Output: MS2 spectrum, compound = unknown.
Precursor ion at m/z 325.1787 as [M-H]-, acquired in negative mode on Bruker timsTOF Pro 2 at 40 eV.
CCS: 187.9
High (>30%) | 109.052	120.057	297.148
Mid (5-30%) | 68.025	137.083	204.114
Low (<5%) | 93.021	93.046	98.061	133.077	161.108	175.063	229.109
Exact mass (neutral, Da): 326.1855. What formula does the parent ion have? C17H21N6O-. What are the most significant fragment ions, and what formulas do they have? 297.148 C15H17N6O-; 120.057 C6H6N3-; 109.052 C4H5N4-. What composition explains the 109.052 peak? C4H5N4-. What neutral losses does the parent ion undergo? C2H4 (ethylene) to 297.148. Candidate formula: C17H22N6O. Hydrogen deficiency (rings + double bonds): 10. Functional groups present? amide, pyridine, pyrrolidine. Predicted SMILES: c1ccnc(N2CC(C)C(C(=O)NC3(c4nnc[nH]4)CCC3)C2)c1.
